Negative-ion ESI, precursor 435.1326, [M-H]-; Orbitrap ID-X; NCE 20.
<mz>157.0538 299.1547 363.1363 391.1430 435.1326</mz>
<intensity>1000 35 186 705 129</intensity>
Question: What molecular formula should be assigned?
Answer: C22H21ClN6O2
Question: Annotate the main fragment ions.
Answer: 391.1430 C21H20ClN6-, 363.1363 C22H15N6-, 157.0538 C7H10ClN2-
Question: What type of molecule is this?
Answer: Benzene and substituted derivatives / Biphenyls and derivatives
Question: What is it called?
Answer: Losartan carboxylic acid
Question: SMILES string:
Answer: CCCCc1nc(Cl)c(C(=O)O)n1Cc1ccc(-c2ccccc2-c2nn[nH]n2)cc1
